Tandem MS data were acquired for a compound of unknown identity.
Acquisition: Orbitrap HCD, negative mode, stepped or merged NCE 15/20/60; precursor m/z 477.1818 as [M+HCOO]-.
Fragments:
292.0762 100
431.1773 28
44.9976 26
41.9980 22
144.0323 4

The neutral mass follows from [M+HCOO]- as 477.1818 - 44.9982 = 432.1836 Da.
Entry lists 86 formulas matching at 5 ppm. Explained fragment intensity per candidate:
C29H24N2O2 -0.4 ppm, 100%
C21H28N4O4S +1.1 ppm, 100%
C13H24N10O7 +1.5 ppm, 100%
C22H24N8S -2.0 ppm, 100%
The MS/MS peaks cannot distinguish C21H28N4O4S from C29H24N2O2. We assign C21H28N4O4S (+1.1 ppm error, RDBE 10).
Explained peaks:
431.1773 C21H27N4O4S-, loss of formic acid from the adduct (CH2O2)
292.0762 C13H14N3O3S-, loss of C9H15NO3
41.9980 CNO-, loss of C21H29N3O5S; cyanate
Conclusion: N-CYCLOHEPTYL-5-[4-(PIPERIDINE-1-SULFONYL)PHENYL]-1,3,4-OXADIAZOLE-2-CARBOXAMIDE, C21H28N4O4S, C1(NC(=O)c2nnc(-c3ccc(S(=O)(=O)N4CCCCC4)cc3)o2)CCCCCC1.
